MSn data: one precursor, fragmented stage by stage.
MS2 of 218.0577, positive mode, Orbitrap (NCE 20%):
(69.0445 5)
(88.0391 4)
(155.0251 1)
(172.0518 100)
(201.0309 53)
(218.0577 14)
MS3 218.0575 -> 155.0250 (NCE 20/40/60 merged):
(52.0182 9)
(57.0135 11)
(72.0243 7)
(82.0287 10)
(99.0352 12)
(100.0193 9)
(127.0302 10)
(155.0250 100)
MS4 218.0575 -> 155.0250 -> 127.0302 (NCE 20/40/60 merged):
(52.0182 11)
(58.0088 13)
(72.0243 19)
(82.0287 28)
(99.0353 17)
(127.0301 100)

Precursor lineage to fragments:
C7H9FN3O4+ -(CH5NO2)-> C6H4FN2O2+ -(CO)-> C5H4FN2O+
ADDUCT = [M+H]+
FORMULA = C7H8FN3O4
SMILES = NC(Cn1cc(F)c(=O)[nH]c1=O)C(=O)O
NAME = (S)-(-)-5-fluorowillardiine
